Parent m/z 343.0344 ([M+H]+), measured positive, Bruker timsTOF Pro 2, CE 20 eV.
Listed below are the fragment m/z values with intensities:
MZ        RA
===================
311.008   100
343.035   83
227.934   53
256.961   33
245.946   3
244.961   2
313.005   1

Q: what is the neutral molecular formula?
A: C14H15ClN2O2S2
Q: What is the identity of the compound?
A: 1-[2-(5-chlorothiophen-2-yl)-1,3-thiazole-4-carbonyl]-4-methoxypiperidine
Q: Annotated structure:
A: COC1CCN(C(=O)c2csc(-c3ccc(Cl)s3)n2)CC1
